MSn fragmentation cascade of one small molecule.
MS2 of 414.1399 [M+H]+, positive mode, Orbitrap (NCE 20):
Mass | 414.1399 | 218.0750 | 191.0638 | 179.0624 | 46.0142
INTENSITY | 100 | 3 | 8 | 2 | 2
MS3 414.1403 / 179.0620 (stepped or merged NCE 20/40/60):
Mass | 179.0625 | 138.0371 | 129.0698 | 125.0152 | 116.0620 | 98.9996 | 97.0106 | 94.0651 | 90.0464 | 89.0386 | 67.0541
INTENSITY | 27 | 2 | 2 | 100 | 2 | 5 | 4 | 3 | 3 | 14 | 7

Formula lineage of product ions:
C22H25ClN3OS+, minus C11H13N3OS gives C11H12Cl+
FORMULA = C22H24ClN3OS
SMILES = c1cc(Cl)ccc1C1(C(=O)NCCc2nc(-c3cccs3)cn2C)CCCC1
